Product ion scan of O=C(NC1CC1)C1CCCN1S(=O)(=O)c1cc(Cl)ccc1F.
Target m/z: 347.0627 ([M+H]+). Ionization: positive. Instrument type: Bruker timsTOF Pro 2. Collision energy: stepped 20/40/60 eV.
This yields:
large: 128.9910, 192.9527 [C6H3ClFO2S+], 262.0105 [C10H10ClFNO2S+]
medium: 108.9850, 156.9969
small: 144.9860
